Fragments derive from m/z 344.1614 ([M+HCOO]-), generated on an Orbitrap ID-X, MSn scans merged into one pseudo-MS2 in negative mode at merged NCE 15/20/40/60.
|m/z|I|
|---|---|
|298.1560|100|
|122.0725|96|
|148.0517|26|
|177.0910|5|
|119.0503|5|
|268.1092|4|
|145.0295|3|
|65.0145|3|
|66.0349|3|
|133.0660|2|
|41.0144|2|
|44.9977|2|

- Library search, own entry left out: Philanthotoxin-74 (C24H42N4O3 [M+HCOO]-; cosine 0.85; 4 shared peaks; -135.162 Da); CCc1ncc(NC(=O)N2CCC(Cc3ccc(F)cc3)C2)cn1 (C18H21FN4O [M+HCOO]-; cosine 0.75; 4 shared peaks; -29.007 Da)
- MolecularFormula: C17H21N3O2
- Peak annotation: 298.1560 C17H20N3O2-; 268.1092 C15H14N3O2-; 148.0517 C7H6N3O-; 122.0725 C6H8N3-; 119.0503 C8H7O-
- Which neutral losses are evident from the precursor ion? CH2O2 (formic acid from the adduct) to 298.1560
- Substructures: amide; methoxy; benzene ring; pyrazole
- Which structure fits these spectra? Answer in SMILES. COc1ccc(CC(C)C(=O)Nc2cc(C3CC3)[nH]n2)cc1
